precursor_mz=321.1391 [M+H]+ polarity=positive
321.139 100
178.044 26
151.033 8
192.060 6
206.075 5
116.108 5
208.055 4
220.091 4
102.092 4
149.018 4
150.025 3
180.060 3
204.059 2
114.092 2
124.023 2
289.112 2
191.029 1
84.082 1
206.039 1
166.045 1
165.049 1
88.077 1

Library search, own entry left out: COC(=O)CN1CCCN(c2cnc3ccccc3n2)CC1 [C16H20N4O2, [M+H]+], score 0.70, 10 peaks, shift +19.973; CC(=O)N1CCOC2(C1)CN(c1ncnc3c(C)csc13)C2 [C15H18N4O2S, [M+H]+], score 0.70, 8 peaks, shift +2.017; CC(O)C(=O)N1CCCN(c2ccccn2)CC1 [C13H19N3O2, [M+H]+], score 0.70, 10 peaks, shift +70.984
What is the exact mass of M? 320.1307
Possible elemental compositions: C10H23F2N2O5P (+1.7 ppm), C15H20N4O2S (+3.5 ppm), C16H21N2O3P (+8.9 ppm), C20H20N2S (-9.0 ppm); 47 CHNOPSFCl formulas within 10 ppm
Determine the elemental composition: C15H20N4O2S
Peak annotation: 220.091 C11H14N3S+; 208.055 C9H10N3OS+; 206.075 C10H12N3S+; 192.060 C9H10N3S+; 178.044 C8H8N3S+; 151.033 C7H7N2S+; 116.108 C6H14NO+; 102.092 C5H12NO+
Ring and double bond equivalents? 8
Annotated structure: COCCN1CCCN(c2ncnc3c(C)csc23)CC1=O
Instrument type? Bruker timsTOF Pro 2
Collision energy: stepped 20/40/60 eV
